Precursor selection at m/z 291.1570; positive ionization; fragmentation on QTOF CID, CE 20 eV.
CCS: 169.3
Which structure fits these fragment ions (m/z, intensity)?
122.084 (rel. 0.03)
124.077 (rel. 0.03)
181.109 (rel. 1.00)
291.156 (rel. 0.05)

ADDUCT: [M+H]+
FORMULA: C13H18N6O2
RDBE: 8
SMILES: COC1CN(Cc2nc(C3CC3)no2)CC1c1c[nH]nn1
